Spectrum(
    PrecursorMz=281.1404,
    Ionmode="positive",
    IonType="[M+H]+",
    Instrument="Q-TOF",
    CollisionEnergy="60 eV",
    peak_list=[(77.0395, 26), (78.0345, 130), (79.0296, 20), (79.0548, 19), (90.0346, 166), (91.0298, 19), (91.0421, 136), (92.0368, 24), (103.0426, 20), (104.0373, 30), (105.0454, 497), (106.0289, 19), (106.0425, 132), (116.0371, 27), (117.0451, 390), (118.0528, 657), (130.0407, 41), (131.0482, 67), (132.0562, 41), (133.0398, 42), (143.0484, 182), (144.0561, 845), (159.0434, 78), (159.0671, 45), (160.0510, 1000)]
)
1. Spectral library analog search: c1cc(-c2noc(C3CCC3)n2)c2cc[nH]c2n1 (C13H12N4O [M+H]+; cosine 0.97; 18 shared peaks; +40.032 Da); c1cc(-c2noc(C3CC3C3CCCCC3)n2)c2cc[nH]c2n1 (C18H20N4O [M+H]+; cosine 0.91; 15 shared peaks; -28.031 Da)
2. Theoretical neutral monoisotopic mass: 280.1324
3. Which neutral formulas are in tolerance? C16H16N4O (+2.5 ppm), C11H22FN2O3P (-7.4 ppm), C12H22ClFN2O2 (-8.1 ppm), C13H26ClO2P (-9.9 ppm); 20 CHNOPSFCl formulas within 10 ppm
4. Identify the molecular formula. C16H16N4O
5. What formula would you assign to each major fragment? 159.0671 C8H7N4+, 133.0398 C7H5N2O+, 118.0528 C7H6N2+, 117.0451 C7H5N2+, 105.0454 C6H5N2+
6. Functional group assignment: pyridine
7. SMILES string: c1cc(-c2noc(C3CC34CCCC4)n2)c2cc[nH]c2n1
8. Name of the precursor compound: 3-{1H-pyrrolo[2,3-b]pyridin-4-yl}-5-{spiro[2.4]heptan-1-yl}-1,2,4-oxadiazole
